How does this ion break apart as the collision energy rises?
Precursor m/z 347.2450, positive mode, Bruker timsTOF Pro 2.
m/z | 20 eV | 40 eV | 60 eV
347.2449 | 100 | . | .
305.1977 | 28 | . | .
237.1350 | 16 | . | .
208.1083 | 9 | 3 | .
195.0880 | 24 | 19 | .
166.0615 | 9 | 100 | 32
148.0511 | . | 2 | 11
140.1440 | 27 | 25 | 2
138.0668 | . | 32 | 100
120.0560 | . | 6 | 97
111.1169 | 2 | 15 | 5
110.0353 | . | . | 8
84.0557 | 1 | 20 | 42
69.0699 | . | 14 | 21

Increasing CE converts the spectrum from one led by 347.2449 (C19H31N4O2+) to one led by 138.0668 (C6H8N3O+).
Question: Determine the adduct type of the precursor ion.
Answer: [M+H]+
Question: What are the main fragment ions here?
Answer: 305.1977 C16H25N4O2+, 237.1350 C11H17N4O2+, 195.0880 C8H11N4O2+, 166.0615 C7H8N3O2+, 148.0511 C7H6N3O+, 140.1440 C9H18N+, 138.0668 C6H8N3O+, 120.0560 C6H6N3+
Question: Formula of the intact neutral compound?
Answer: C19H30N4O2
Question: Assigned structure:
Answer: CC1CCCC(N2CC(C(=O)Nc3ccnn3C(C)C)CC2=O)C1C
